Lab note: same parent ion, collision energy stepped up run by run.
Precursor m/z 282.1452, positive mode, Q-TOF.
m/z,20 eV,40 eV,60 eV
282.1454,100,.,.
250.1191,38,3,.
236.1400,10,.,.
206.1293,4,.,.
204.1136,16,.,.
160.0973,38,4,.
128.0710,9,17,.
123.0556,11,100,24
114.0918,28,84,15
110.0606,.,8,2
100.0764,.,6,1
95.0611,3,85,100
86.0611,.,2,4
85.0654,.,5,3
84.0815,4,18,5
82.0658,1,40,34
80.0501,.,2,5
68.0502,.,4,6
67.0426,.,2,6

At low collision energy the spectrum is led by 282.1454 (C13H20N3O4+); at high energy, 95.0611 (C5H7N2+) takes over.
Question: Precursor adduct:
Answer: [M+H]+
Question: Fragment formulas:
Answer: 250.1191 C12H16N3O3+, 204.1136 C11H14N3O+, 160.0973 C7H14NO3+, 128.0710 C6H10NO2+, 123.0556 C6H7N2O+, 114.0918 C6H12NO+, 95.0611 C5H7N2+, 84.0815 C5H10N+
Question: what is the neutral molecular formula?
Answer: C13H19N3O4
Question: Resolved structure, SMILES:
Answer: C1CCN(C(=O)Cc2ccnn2C)C1(COC)C(=O)O
